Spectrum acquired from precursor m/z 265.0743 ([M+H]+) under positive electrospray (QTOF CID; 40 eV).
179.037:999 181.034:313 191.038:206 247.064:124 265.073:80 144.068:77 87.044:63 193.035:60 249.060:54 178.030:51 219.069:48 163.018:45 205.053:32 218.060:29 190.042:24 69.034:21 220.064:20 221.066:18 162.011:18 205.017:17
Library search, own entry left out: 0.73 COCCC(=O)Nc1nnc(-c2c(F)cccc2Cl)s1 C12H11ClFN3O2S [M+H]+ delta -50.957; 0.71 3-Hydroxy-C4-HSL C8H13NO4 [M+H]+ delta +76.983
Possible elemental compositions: C8H16ClF3N2S (-1.7 ppm), C13H13ClN2O2 (+1.8 ppm), C7H14F2O8 (+5.1 ppm), C7H15ClF2N2O4 (-6.9 ppm), C6H15F3N4S2 (-7.6 ppm); 32 CHNOPSFCl formulas within 10 ppm
From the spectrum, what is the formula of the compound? C13H13ClN2O2
Annotated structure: O=C(O)CCCNc1ccnc2cc(Cl)ccc12
